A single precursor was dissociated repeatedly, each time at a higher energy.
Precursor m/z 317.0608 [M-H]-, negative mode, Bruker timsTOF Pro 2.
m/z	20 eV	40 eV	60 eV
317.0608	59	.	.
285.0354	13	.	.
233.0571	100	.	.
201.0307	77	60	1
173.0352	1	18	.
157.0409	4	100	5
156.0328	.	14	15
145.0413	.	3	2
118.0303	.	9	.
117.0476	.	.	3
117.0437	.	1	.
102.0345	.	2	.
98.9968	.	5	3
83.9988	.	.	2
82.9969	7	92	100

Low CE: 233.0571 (C11H9N2O4-) most intense. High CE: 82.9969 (C4H3S-) most intense.
Question: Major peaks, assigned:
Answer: 285.0354 C14H9N2O3S-, 233.0571 C11H9N2O4-, 201.0307 C10H5N2O3-, 173.0352 C9H5N2O2-, 157.0409 C9H5N2O-, 82.9969 C4H3S-
Question: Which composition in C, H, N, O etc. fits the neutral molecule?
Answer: C15H14N2O4S
Question: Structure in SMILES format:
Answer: COC(=O)CNC(=O)c1cccc(NC(=O)c2cccs2)c1
